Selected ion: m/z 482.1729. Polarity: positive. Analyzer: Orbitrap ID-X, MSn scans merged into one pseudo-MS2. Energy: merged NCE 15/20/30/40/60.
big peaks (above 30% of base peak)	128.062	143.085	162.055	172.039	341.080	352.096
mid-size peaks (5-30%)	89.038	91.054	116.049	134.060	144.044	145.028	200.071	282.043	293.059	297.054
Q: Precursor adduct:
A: [M+H]+
Q: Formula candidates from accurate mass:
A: C17H26ClF2N7O5 (+0.9 ppm), C15H28ClF4N7O2S (+1.3 ppm), C25H27N3O5S (-3.2 ppm), C21H23F4N7S (-3.2 ppm), C14H32N3O13P (-3.4 ppm); 150 CHNOPSFCl formulas within 5 ppm
Q: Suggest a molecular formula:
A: C25H27N3O5S
Q: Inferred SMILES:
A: c1(-c2c(CC)noc2NC(C)=O)ccc(OC)c(S(=O)(=O)N2CC=C(c3ccccc3)CC2)c1
Q: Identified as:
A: N-(3-ETHYL-4-{4-METHOXY-3-[(4-PHENYL-1,2,3,6-TETRAHYDROPYRIDIN-1-YL)SULFONYL]PHENYL}-1,2-OXAZOL-5-YL)ACETAMIDE
